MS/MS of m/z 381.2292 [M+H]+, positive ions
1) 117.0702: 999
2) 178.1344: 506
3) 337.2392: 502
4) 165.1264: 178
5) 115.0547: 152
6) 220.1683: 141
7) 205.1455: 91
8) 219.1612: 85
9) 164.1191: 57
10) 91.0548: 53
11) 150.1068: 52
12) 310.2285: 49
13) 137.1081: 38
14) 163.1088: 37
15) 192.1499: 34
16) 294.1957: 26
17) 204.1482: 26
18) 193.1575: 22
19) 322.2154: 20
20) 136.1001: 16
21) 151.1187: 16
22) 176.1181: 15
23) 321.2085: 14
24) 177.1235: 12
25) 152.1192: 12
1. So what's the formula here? C22H28N4O2
2. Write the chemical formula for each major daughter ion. 337.2392 C21H29N4+, 219.1612 C12H19N4+, 205.1455 C11H17N4+, 178.1344 C10H16N3+, 164.1191 C9H14N3+, 117.0702 C9H9+, 115.0547 C9H7+, 91.0548 C7H7+
3. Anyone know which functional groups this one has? carboxylic acid; tertiary amine; benzene ring; piperazine; pyrimidine
4. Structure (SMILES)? CC(C)(C)c1cc(N2CCN(CC=Cc3ccccc3)CC2)nc(C(=O)O)n1
5. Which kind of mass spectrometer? Bruker timsTOF Pro 2
6. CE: 40 eV
7. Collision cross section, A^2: 210.5
